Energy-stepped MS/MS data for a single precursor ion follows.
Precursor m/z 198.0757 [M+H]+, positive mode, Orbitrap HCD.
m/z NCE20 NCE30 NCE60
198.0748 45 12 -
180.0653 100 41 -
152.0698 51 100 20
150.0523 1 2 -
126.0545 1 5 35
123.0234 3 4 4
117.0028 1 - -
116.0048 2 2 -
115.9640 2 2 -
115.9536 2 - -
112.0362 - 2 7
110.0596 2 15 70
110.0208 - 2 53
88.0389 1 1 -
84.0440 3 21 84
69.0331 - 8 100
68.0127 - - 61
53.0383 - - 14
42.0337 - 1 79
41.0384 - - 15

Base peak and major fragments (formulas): 180.0653 C9H10NO3+; 152.0698 C8H10NO2+; 126.0545 C6H8NO2+; 110.0596 C6H8NO+; 84.0440 C4H6NO+; 41.0384 C3H5+
Neutral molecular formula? C9H11NO4
Into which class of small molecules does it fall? Carboxylic acids and derivatives
Which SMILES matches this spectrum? Cc1cc(O)cc(=O)n1C(C)C(=O)O
Identity: 2-(4-hydroxy-6-methyl-2-oxopyridin-1(2H)-yl)propanoic acid
